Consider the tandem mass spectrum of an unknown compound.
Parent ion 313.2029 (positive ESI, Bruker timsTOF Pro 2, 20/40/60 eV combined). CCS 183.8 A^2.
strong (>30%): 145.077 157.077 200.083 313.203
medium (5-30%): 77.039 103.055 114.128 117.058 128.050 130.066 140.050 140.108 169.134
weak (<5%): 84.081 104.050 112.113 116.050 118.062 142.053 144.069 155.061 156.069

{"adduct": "[M+H]+", "neutral_mass": "312.1950", "precursor_ion": "C18H25N4O+", "fragments": "200.083 C11H10N3O+; 169.134 C9H17N2O+; 157.077 C10H9N2+; 145.077 C9H9N2+; 140.108 C8H14NO+; 128.050 C9H6N+; 114.128 C7H16N+; 77.039 C6H5+", "diagnostic_ions": "77.039 = phenyl", "formula": "C18H24N4O", "rdbe": "9", "groups": "urea, benzene ring, pyrazole", "smiles": "C1CCN(C(=O)NCc2cnn(-c3ccccc3)c2)CCC1C"}
